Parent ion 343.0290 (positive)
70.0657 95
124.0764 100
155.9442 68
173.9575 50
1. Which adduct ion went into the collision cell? [M+H]+
2. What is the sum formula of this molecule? C13H15BrN2O4
3. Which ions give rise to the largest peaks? 155.9442 C5H3BrN+; 124.0764 C7H10NO+; 70.0657 C4H8N+
4. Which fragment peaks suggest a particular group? 70.0657 = pyrrolinium (proline/pyrrolidine immonium)
5. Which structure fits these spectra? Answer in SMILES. O=C(O)C1CCCN1C(=O)CCn1cc(Br)ccc1=O
6. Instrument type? Bruker timsTOF Pro 2
7. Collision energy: 60 eV
8. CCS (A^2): 166.2
